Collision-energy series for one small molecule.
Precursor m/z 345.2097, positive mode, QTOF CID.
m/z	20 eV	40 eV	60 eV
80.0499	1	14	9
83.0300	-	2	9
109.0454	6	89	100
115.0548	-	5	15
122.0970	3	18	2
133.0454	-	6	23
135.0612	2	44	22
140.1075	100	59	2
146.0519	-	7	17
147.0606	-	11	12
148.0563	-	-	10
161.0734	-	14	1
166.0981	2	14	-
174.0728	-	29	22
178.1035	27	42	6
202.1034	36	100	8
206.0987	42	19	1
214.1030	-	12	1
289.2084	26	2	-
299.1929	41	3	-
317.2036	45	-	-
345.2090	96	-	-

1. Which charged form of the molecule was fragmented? [M+H]+
2. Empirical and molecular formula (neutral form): C19H25FN4O
3. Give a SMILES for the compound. CC(C)CCn1cc(C(=O)N2CCCC2Cc2ccc(F)cc2)nn1
